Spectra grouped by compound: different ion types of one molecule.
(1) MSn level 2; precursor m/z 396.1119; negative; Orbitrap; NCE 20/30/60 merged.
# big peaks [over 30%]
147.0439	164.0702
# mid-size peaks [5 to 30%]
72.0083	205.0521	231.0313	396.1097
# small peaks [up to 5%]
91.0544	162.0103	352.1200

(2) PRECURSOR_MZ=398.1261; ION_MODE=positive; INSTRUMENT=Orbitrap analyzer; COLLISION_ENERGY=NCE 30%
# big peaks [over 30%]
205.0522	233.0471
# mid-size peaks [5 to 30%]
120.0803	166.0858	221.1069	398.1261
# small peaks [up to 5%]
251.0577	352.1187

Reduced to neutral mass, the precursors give 397.1192 from 396.1119 as [M-H]-; 397.1188 from 398.1261 as [M+H]+.
- Formula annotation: C21H20ClN3O3
- Which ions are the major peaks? from the [M+H]+ precursor, 233.0471 C12H10ClN2O+; 205.0522 C11H10ClN2+; 166.0858 C9H12NO2+; 120.0803 C8H10N+
- Tentative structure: Cc1[nH]nc(-c2ccc(Cl)cc2)c1CC(=O)NC(Cc1ccccc1)C(=O)O
